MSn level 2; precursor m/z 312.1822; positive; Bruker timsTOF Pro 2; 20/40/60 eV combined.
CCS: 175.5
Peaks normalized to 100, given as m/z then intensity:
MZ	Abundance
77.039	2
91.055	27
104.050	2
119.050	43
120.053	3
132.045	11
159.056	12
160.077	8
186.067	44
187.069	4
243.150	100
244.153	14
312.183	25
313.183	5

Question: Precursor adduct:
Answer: [M+H]+
Question: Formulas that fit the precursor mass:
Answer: C17H21N5O (+1.0 ppm), C13H26FNO6 (+1.6 ppm), C13H27ClFN3O2 (-8.5 ppm), C14H25N5OS (-9.8 ppm); 20 CHNOPSFCl formulas within 10 ppm
Question: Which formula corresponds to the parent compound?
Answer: C17H21N5O
Question: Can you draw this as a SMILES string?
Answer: O=C(c1ccccc1Cn1cncn1)N1CCN(C2CC2)CC1
